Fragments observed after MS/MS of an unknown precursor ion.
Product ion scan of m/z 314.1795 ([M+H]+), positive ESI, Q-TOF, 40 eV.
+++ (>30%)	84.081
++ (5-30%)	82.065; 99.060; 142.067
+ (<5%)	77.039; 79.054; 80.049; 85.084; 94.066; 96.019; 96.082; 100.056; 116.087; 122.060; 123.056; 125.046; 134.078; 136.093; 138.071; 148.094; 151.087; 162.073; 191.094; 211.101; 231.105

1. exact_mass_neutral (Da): 313.1714
2. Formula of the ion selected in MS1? C14H22F2N5O+
3. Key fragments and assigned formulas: 142.067 C7H9FNO+, 136.093 C6H12F2N+, 99.060 C6H8F+, 84.081 C5H10N+, 82.065 C5H8N+
4. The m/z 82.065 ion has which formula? C5H8N+
5. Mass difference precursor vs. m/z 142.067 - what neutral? C7H13FN4
6. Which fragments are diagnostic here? 84.081 = tetrahydropyridinium (piperidine type)
7. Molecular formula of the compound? C14H21F2N5O
8. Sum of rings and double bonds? 6
9. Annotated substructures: amide, secondary amine, piperidine
10. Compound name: 4,4-difluoro-2-methyl-1-[1-(piperidin-4-yl)-1H-1,2,3-triazole-5-carbonyl]piperidine
11. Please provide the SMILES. CC1CC(F)(F)CCN1C(=O)c1cnnn1C1CCNCC1
